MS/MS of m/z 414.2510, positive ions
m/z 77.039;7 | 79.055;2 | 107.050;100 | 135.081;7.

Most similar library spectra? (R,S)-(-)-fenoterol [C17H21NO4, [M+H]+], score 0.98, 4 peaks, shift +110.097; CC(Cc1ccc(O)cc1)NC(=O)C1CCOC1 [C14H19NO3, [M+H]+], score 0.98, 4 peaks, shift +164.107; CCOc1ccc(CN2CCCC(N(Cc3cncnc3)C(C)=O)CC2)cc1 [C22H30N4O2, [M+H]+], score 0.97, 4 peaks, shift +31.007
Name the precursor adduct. [M+H]+
What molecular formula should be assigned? C22H31N5O3
What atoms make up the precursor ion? C22H32N5O3+
For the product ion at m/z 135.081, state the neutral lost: C13H21N5O2
Any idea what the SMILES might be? CCOc1ccc(CN2CCN(C(=O)Cn3nc4n(c3=O)CCCCC4)CC2)cc1
MS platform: Bruker timsTOF Pro 2
Collision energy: 60 eV
CCS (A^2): 202.1
